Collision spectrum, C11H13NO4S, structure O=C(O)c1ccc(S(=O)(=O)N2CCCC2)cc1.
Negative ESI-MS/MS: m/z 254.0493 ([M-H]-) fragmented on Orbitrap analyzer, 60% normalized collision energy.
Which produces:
ABUNDANT [> 30 %]: 63.9619 [O2S-] / 64.9697 [HO2S-] / 134.0275 [C4H8NO2S-] / 139.9931 [C6H4O2S-]. LOW ABUNDANCE [≤ 5 %]: 91.0182.
